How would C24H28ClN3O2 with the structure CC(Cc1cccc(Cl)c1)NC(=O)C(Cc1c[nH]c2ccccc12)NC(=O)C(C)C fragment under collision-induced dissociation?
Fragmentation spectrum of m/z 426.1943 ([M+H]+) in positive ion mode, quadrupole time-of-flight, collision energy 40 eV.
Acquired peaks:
125.016 [12] <C7H6Cl+>
130.066 [8] <C9H8N+>
132.081 [5] <C9H10N+>
144.081 [3] <C10H10N+>
146.061 [3] <C9H8NO+>
153.047 [8] <C9H10Cl+>
159.092 [100] <C10H11N2+>
169.077 [3] <C11H9N2+>
170.060 [7] <C11H8NO+>
170.075 [3] <C9H13ClN+>
187.087 [9] <C11H11N2O+>
188.071 [6]
211.123 [4] <C14H15N2+>
229.134 [24] <C14H17N2O+>
CCS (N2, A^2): 196.4
